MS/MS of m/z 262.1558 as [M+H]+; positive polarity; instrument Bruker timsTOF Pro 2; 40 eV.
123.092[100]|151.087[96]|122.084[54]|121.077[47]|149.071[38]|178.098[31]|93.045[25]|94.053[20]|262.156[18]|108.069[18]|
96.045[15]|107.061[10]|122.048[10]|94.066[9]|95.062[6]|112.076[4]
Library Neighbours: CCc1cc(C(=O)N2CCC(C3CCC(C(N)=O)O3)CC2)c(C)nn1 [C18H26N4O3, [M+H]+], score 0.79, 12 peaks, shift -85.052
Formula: C14H19N3O2
Precursor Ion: C14H20N3O2+
Fragments: 178.098 C9H12N3O+; 151.087 C8H11N2O+; 149.071 C8H9N2O+; 123.092 C7H11N2+; 122.084 C7H10N2+; 121.077 C7H9N2+; 94.053 C5H6N2+; 93.045 C5H5N2+
Groups: amide, alcohol, pyrrolidine
Smiles: n1nc(CC)cc(C(=O)N2CC(O)C3(CC3)C2)c1C
